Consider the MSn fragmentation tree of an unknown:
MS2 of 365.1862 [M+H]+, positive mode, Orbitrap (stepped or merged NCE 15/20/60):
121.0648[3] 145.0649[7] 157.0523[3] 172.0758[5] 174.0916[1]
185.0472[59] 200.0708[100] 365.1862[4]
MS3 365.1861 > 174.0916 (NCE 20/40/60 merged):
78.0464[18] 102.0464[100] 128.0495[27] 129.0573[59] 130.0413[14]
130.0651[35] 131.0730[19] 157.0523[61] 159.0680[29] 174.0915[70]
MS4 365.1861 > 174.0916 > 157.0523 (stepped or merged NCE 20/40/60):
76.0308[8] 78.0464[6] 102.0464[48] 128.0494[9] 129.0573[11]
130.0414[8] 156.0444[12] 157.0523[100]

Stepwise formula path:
C22H25N2O3+ -(C11H13NO2)-> C11H12NO+ -(CH5)-> C10H7NO+
Elemental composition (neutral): C22H24N2O3
Structure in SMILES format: CCOc1ccccc1CCNC(=O)C=Cc1c[nH]c2c(OC)cccc12
